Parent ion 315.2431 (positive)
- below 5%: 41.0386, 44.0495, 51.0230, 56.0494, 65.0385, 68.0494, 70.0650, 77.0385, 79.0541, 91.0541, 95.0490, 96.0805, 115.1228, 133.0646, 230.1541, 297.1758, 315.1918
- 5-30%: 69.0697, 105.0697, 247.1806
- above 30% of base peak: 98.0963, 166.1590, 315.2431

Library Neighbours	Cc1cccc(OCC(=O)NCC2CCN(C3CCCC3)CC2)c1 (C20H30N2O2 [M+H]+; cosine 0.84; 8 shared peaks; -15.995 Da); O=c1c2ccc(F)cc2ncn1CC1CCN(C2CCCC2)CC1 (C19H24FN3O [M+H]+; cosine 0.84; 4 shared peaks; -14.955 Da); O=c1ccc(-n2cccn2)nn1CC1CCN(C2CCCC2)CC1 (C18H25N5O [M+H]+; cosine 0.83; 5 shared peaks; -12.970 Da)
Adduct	[M+H]+
Formula	C20H30N2O
Groups	amide, tertiary amine, benzene ring, piperidine
Smiles	O=C(CCc1ccccc1)NCC1CCN(C2CCCC2)CC1
Instrument	Orbitrap ID-X, MSn scans merged into one pseudo-MS2
Collision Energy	stepped or merged NCE 20/40/45/60
